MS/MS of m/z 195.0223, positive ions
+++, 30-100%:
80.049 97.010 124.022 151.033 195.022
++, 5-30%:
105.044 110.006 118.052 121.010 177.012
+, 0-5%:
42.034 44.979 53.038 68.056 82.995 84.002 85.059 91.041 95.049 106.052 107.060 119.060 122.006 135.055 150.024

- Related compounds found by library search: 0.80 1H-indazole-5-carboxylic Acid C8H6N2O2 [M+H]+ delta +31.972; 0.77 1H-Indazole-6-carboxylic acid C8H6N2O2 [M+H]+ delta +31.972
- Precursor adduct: [M+H]+
- Monoisotopic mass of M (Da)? 194.0150
- Possible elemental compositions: C8H6N2O2S (+0.1 ppm), C8H3F5 (-2.4 ppm), C6H8FO4P (+3.1 ppm); 4 CHNOPSFCl formulas within 5 ppm
- Which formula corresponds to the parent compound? C8H6N2O2S
- Precursor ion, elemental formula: C8H7N2O2S+
- Fragmentation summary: 177.012 C8H5N2OS+, 151.033 C7H7N2S+, 150.024 C7H6N2S+, 82.995 C4H3S+
- Groups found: carboxylic acid, thiophene, pyrazole
- Predicted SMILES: C(=O)(O)c1ccc(-c2ccn[nH]2)s1
- MS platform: Orbitrap ID-X
- CE: NCE 20/30/60 merged
